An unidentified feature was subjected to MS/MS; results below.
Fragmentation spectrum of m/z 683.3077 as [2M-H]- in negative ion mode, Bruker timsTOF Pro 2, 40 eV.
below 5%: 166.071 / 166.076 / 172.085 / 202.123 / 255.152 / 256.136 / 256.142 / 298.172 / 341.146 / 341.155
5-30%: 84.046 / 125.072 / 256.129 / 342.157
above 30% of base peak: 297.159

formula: C19H22N2O4
smiles: Cc1noc(C)c1N(C)C(=O)CC1(C(=O)O)CCCc2ccccc21
name: 1-{[(3,5-dimethyl-1,2-oxazol-4-yl)(methyl)carbamoyl]methyl}-1,2,3,4-tetrahydronaphthalene-1-carboxylic acid
